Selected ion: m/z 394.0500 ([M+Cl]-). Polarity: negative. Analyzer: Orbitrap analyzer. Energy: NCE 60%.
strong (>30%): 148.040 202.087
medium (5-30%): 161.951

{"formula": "C15H19Cl2N3O3", "precursor_ion": "C15H19Cl3N3O3-", "fragments": "161.951 C5H2Cl2NO-, 148.040 C8H6NO2-", "rdbe": "7", "groups": "amide; lactam; pyridine; aryl chloride", "smiles": "CN1CC(C(=O)NC(C)(C)COc2ncc(Cl)cc2Cl)CC1=O"}
